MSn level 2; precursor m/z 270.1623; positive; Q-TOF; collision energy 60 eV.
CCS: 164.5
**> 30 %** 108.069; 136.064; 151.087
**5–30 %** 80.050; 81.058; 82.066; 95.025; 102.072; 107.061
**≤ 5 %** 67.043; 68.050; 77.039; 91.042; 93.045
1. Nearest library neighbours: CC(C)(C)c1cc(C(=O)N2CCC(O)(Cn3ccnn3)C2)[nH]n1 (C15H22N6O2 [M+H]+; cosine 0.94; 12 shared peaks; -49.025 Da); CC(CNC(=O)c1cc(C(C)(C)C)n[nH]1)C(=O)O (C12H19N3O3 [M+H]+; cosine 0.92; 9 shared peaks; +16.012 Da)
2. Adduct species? [M+H]+
3. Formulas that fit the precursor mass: C15H24ClNO (+1.4 ppm), C11H25FNO3P (-2.2 ppm), C13H20FN3O2 (+4.0 ppm), C13H23N3OS (-4.3 ppm), C8H18F3N7 (-9.5 ppm); 11 CHNOPSFCl formulas within 10 ppm
4. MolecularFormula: C13H20FN3O2
5. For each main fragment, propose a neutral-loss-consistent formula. 136.064 C7H8N2O+, 108.069 C6H8N2+, 81.058 C5H7N+
6. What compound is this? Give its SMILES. CC(C)(C)c1cc(C(=O)N2CC(F)CC2CO)[nH]n1
